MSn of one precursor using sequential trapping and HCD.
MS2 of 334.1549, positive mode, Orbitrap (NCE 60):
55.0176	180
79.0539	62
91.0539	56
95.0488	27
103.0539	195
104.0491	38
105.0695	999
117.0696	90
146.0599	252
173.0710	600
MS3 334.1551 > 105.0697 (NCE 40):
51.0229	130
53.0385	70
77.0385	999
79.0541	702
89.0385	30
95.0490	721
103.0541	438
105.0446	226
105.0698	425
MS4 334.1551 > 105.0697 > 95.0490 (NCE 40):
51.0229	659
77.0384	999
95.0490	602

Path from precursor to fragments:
C20H20N3O2+ -(C12H11N3O2)-> C8H9+
ADDUCT	[M+H]+
FORMULA	C20H19N3O2
SMILES	CC(NC(=O)Cn1cnc(-c2ccccc2)cc1=O)c1ccccc1
